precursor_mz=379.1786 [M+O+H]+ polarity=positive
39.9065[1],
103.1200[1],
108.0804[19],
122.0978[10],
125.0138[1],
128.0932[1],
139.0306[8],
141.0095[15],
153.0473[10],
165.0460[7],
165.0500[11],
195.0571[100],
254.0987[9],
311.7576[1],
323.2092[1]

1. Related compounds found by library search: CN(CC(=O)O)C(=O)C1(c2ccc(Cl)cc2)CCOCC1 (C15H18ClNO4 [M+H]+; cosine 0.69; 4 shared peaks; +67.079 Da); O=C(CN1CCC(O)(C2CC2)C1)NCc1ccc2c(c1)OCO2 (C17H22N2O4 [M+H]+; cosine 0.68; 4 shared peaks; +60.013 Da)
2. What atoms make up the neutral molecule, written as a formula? C20H27ClN2O2
3. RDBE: 8
4. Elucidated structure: O=C(N1CCCC2(CCNC2)C1)C1(c2ccc(Cl)cc2)CCOCC1
5. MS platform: Bruker timsTOF Pro 2
6. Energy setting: 40 eV
7. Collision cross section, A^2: 188.7
